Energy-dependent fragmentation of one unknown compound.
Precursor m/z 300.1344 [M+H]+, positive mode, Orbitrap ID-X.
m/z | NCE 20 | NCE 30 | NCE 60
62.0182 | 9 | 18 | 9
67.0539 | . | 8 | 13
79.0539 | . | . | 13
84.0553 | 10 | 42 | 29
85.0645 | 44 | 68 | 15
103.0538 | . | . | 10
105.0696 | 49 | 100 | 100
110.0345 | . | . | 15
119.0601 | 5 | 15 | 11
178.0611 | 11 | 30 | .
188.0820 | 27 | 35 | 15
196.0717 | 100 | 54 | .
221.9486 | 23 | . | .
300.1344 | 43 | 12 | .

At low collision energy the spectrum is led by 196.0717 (C8H10N3O3+); at high energy, 105.0696 (C8H9+) takes over.
Formula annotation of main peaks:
196.0717 C8H10N3O3+; 188.0820 C10H10N3O+; 178.0611 C8H8N3O2+; 110.0345 C4H4N3O+; 105.0696 C8H9+; 84.0553 C3H6N3+; 79.0539 C6H7+
Which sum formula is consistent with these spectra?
C16H17N3O3
Annotated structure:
c1cc(NC(=O)C2(C(=O)O)CC2)nn1C(C)c1ccccc1
